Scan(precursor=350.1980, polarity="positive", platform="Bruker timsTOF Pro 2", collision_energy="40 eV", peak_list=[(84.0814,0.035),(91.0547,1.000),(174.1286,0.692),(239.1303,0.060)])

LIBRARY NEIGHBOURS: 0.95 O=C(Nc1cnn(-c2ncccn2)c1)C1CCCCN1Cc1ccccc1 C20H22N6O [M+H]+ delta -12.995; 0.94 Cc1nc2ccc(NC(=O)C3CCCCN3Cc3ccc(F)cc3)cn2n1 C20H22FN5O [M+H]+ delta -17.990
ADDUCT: [M+H]+
NEUTRAL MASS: 349.1903
CANDIDATE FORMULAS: C20H23N5O (+1.3 ppm), C16H28FNO6 (+1.9 ppm), C17H24FN5O2 (-1.9 ppm), C12H27N7O3S (+3.2 ppm), C15H29FN3O3P (-6.7 ppm); 30 CHNOPSFCl formulas within 10 ppm
FORMULA: C20H23N5O
FRAGMENTS: 174.1286 C12H16N+, 91.0547 C7H7+, 84.0814 C5H10N+
GROUPS: amide; tertiary amine; benzene ring; pyridine; piperidine
SMILES: Cc1nc2ccc(NC(=O)C3CCCCN3Cc3ccccc3)cn2n1
